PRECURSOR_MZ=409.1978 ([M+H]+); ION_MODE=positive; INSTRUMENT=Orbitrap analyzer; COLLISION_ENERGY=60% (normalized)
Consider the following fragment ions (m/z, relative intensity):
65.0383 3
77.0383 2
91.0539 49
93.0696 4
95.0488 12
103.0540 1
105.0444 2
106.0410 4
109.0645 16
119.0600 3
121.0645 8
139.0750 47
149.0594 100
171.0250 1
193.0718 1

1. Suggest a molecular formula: C21H24N6O3
2. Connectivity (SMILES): COc1cc(C(=O)N2CCN(C(=O)c3nc4nc(C)cc(C)n4n3)CC2)ccc1C
